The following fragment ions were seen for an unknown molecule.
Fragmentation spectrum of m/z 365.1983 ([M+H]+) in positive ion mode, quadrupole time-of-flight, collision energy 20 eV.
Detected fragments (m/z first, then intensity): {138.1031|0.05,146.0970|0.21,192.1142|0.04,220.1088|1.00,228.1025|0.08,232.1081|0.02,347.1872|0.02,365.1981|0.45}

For [M+H]+ the neutral molecule weighs 365.1983 - 1.0073 = 364.1910.
Of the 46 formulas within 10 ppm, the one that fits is C21H24N4O2 (+3.0 ppm, RDBE 12).
With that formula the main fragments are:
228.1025 C14H14NO2+, loss of C7H11N3
220.1088 C11H14N3O2+, loss of C10H11N
192.1142 C10H14N3O+, loss of C11H11NO
146.0970 C10H12N+, loss of C11H13N3O2
138.1031 C7H12N3+, loss of C14H13NO2
Assigned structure Cc1c(C2CC2)n[nH]c1NC(=O)C1CC(=O)N(c2ccc3c(c2)CCC3)C1; molecular formula C21H24N4O2.
A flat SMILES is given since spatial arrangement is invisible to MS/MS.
